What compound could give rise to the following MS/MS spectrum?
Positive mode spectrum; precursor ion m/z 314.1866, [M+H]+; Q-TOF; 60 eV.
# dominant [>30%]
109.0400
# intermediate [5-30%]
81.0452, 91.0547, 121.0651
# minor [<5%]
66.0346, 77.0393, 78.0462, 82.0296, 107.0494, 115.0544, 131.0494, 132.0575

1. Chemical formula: C18H23N3O2
2. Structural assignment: COc1ccc(C2CCCCCN2C(=O)c2c[nH]c(C)n2)cc1
3. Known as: 2-(4-methoxyphenyl)-1-(2-methyl-1H-imidazole-4-carbonyl)azepane
